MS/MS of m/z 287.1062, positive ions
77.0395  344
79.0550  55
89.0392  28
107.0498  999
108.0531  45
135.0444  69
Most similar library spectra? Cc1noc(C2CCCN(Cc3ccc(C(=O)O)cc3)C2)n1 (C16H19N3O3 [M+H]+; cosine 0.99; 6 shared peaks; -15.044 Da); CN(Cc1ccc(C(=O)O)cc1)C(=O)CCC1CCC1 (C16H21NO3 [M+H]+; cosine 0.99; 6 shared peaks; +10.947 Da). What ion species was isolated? [M+H]+. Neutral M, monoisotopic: 286.0987. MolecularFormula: C12H18N2O4S. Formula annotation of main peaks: 135.0444 C8H7O2+; 107.0498 C7H7O+; 79.0550 C6H7+; 77.0395 C6H5+. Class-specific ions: 77.0395 = phenyl. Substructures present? carboxylic acid; sulfonamide; benzene ring. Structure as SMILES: CCN(CC)S(=O)(=O)NCc1ccc(C(=O)O)cc1. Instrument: Bruker timsTOF Pro 2. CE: 60 eV. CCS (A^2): 157.8.
